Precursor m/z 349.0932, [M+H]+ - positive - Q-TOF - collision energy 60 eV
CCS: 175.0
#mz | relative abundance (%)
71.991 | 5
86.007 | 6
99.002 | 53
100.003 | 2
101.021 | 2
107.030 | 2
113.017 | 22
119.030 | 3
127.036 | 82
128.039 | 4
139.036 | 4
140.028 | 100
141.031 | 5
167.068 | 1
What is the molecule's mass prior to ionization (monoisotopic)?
348.0856
Formula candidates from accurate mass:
C16H14F2N4OS (+0.8 ppm), C16H17N2O5P (-4.6 ppm), C13H18F2N4OS2 (-8.9 ppm), C10H21FN2O6S2 (+9.8 ppm); 108 CHNOPSFCl formulas within 10 ppm
Molecular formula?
C16H14F2N4OS
Interpreted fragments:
139.036 C8H5F2+; 127.036 C7H5F2+; 113.017 C4H5N2S+
Tentative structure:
Cc1nsc(NC(=O)NC2(c3c(F)cccc3F)CCC2)c1C#N
